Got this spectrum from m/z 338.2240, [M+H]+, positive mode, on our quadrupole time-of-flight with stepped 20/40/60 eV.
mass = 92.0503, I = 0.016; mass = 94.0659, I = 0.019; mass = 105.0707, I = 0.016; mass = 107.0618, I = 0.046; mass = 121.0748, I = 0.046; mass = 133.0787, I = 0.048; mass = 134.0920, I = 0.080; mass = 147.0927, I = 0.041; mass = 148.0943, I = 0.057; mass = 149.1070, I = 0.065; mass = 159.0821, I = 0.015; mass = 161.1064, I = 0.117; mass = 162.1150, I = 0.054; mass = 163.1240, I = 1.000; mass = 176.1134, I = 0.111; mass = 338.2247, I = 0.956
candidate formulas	C20H32ClNO (-1.5 ppm), C15H29F2N3O3 (-2.9 ppm), C21H27N3O (+3.9 ppm), C17H33ClFNO2 (-4.9 ppm); 16 CHNOPSFCl formulas within 10 ppm
formula	C21H27N3O
smiles	Cc1ccc2c(c1)C(NCc1ccc(N3CCCC3)nc1)CCCO2
name	7-methyl-N-{[6-(pyrrolidin-1-yl)pyridin-3-yl]methyl}-2,3,4,5-tetrahydro-1-benzoxepin-5-amine
